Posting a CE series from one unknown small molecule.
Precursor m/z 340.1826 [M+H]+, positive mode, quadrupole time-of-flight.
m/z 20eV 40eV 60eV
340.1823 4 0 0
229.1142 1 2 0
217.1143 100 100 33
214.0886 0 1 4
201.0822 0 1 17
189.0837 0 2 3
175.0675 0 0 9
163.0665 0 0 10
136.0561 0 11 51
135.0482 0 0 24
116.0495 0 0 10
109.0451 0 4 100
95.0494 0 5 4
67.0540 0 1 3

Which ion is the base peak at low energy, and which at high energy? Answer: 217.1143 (C13H14FN2+) and 109.0451 (C7H6F+), respectively.
1. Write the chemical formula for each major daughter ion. 217.1143 C13H14FN2+; 201.0822 C12H10FN2+; 116.0495 C8H6N+; 109.0451 C7H6F+
2. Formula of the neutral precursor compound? C20H22FN3O
3. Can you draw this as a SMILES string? CC(C)C#CC(=O)N1CC(C)(C)C1c1nccn1-c1ccc(F)cc1
